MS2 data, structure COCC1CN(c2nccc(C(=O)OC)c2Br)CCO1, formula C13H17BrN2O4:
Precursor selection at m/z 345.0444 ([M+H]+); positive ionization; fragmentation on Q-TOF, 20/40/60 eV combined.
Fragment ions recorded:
117.0454  4 "C7H5N2+"
118.0531  11 "C7H6N2+"
119.0246  4 "C6H3N2O+"
120.0688  5 "C7H8N2+"
145.0403  4 "C8H5N2O+"
155.9452  5 "C5H3BrN+"
175.0507  4 "C9H7N2O2+"
177.0670  15 "C9H9N2O2+"
196.9711  4 "C7H6BrN2+"
213.9503  11 "C7H5BrNO2+"
221.0923  6 "C11H13N2O3+"
224.9668  3 "C8H6BrN2O+"
242.9769  10 "C8H8BrN2O2+"
254.9767  7 "C9H8BrN2O2+"
256.9928  100 "C9H10BrN2O2+"
268.9923  11 "C10H10BrN2O2+"
271.0085  4 "C10H12BrN2O2+"
287.0029  4 "C10H12BrN2O3+"
313.0188  50 "C12H14BrN2O3+"
345.0442  68 "C13H18BrN2O4+"
Ion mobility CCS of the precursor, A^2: 163.5
